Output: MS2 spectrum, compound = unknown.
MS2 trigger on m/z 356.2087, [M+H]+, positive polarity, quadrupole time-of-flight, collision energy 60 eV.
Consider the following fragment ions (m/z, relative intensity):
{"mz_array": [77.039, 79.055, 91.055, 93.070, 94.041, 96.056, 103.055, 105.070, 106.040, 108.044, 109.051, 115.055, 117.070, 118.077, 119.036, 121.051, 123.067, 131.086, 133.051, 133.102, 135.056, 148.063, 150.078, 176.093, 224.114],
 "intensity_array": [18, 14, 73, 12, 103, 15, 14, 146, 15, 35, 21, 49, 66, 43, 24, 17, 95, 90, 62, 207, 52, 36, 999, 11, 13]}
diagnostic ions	91.055 = benzyl/tropylium
formula	C19H25N5O2
smiles	Cc1ccc(C)c(C(C)N(C)c2ncnc3c2ncn3C(CO)CO)c1
name	2-(6-{[1-(2,5-dimethylphenyl)ethyl](methyl)amino}-9H-purin-9-yl)propane-1,3-diol
